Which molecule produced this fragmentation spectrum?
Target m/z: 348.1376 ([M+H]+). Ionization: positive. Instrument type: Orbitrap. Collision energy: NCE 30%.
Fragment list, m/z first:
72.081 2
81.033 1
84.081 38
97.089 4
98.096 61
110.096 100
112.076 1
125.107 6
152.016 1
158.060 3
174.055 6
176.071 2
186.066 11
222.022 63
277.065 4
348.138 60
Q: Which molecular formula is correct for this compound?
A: C17H21N3O3S
Q: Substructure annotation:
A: tertiary amine; sulfonamide; benzene ring; pyrrolidine
Q: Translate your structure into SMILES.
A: Cc1nc(-c2ccc(S(=O)(=O)N3CC(N4CCCC4)C3)cc2)co1
